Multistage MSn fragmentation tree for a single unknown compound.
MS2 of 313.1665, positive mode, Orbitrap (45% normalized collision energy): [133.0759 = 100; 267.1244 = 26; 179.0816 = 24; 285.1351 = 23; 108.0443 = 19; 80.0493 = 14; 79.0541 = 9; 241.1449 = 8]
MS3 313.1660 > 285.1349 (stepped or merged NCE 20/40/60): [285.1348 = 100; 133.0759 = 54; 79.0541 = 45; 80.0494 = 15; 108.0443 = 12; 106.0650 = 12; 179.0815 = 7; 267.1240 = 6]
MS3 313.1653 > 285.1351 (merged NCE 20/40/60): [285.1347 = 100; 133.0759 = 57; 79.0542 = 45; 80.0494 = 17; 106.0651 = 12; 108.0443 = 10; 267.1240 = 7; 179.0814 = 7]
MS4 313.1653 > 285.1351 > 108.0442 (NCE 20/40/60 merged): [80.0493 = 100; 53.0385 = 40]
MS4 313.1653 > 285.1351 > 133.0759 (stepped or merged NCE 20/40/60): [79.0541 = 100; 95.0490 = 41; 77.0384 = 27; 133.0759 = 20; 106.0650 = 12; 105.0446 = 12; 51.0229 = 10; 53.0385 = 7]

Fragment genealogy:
C17H21N4O2+ -(C2H4)-> C15H17N4O2+ -(C9H11N3O)-> C6H6NO+
C17H21N4O2+ -(C2H4)-> C15H17N4O2+ -(C7H8N2O2)-> C8H9N2+
Which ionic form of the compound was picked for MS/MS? [M+H]+
Q: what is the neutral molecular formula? C17H20N4O2
Any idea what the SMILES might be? CCOc1cc(CNC(=O)c2ncnc3c2CCCC3)ccn1
